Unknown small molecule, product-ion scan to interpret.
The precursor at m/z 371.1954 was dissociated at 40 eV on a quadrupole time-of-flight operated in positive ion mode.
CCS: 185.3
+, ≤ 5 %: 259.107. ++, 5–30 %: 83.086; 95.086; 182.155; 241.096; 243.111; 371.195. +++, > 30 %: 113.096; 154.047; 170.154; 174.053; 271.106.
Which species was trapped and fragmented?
[M+H]+
Neutral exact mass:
370.1868
Can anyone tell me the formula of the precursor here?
C19H26F3N2O2+
Which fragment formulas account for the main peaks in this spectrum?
271.106 C13H14F3N2O+, 243.111 C12H14F3N2+, 182.155 C11H20NO+, 174.053 C8H7F3N+, 170.154 C10H20NO+, 113.096 C7H13O+, 95.086 C7H11+, 83.086 C6H11+
The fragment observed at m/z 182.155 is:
C11H20NO+
Neutral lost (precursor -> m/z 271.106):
C6H12O
Neutral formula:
C19H25F3N2O2
Degrees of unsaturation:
7
functional_groups:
lactam, tertiary amine, benzene ring, trifluoromethyl
Candidate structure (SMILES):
CN(CCC1CCOCC1)C1CCN(c2ccccc2C(F)(F)F)C1=O
